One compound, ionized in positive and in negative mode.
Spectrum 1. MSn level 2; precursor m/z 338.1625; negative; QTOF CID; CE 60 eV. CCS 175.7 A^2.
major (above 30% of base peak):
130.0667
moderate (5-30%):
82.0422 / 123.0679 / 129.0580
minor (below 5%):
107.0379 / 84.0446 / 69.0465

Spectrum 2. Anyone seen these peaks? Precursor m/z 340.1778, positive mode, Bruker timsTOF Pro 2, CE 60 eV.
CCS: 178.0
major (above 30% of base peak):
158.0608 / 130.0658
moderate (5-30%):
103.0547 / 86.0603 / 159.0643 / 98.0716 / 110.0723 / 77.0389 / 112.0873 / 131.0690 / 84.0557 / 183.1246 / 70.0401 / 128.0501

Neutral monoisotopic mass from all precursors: 339.1698 from 338.1625 as [M-H]-; 339.1705 from 340.1778 as [M+H]+.
What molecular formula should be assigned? C18H21N5O2
Top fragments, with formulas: from the [M-H]- precursor, 130.0667 C9H8N-; 129.0580 C9H7N-; 123.0679 C5H7N4-; 82.0422 C3H4N3-
Predicted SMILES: CCn1cnnc1C1CN(C(=O)c2c(C)[nH]c3ccccc23)CCO1
